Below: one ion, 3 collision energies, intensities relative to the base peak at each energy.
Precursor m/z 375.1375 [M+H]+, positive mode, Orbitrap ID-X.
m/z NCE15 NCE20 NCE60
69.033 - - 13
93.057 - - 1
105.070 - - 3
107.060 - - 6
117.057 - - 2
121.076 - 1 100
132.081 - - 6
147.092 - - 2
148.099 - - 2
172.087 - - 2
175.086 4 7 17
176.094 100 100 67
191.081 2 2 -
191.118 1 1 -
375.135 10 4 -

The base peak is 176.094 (C10H12N2O+) when the collision energy is low and 121.076 (C7H9N2+) when it is high.
Formula: C19H22N2O4S
Smiles: COc1cc(C)c(C)cc1S(=O)(=O)Nc1ccc(N2CCCC2=O)cc1
